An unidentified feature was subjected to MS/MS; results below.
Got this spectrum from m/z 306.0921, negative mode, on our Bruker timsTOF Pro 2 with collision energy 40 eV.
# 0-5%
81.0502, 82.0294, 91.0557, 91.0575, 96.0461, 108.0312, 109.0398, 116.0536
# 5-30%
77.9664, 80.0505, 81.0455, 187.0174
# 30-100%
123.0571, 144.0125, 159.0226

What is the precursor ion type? [M-H]-. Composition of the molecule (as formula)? C14H17N3O3S. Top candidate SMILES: Cc1ccc(CNS(=O)(=O)c2cc(C(N)=O)n(C)c2)cc1.
